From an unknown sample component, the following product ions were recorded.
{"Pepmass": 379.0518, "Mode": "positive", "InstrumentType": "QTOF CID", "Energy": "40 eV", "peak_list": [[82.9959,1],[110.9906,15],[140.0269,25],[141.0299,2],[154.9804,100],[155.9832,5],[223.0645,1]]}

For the [M+H]+ case the neutral comes to 379.0518 - 1.0073 = 378.0445 Da.
196 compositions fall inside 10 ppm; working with C17H15ClN2O4S (+1.1 ppm; RDBE 11).
Breaking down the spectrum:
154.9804 C6H3O3S+, loss of C11H13ClN2O
140.0269 C7H7ClN+, loss of C10H9NO4S
110.9906 C5H3OS+, loss of C12H13ClN2O3
Structural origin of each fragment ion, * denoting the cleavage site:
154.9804 *C(=O)c1ccc(C(=O)O)s1
140.0269 *CN(*)c1ccccc1Cl
What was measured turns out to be CN(C(=O)c1ccc(C(=O)O)s1)C1CCN(c2ccccc2Cl)C1=O, i.e. C17H15ClN2O4S.
Closely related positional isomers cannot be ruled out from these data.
